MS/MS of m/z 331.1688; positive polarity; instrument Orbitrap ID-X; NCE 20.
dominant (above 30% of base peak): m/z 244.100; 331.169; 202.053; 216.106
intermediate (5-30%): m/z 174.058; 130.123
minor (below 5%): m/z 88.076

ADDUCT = [M+H]+
FORMULA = C15H26N2O4S
FRAGMENTS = 244.100 C11H18NO3S+, 216.106 C10H18NO2S+, 202.053 C8H12NO3S+, 174.058 C7H12NO2S+, 130.123 C7H16NO+
NEUTRAL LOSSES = C4H9NO (morpholine) to 244.100
SMILES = COC1CN(C(=O)CSCC(=O)N2CCOCC2)CCC1C
